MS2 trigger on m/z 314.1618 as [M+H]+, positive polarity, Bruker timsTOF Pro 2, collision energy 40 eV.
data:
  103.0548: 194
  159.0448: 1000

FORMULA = C16H19N5O2
GROUPS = amide, benzene ring, furan
SMILES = CCN(CC(C)c1nn[nH]n1)C(=O)c1cc2cccc(C)c2o1
